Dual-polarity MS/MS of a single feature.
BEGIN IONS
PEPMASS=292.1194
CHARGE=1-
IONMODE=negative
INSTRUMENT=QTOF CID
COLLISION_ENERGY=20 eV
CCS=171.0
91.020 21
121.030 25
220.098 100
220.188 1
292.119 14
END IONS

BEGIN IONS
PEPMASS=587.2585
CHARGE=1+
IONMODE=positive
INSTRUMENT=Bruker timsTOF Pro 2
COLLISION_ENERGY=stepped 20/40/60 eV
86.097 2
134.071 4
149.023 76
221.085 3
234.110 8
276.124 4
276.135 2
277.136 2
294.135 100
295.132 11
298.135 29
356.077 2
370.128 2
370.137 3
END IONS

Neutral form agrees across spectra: 293.1267 from 292.1194 as [M-H]-, 293.1256 from 587.2585 as [2M+H]+.
Give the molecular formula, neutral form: C15H19NO5. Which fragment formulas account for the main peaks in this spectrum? from the [M-H]- precursor, 220.098 C12H14NO3-, 121.030 C7H5O2-, 91.020 C6H3O-. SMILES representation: CC(C)CN(CCC(=O)O)C(=O)c1cccc2c1OCO2.
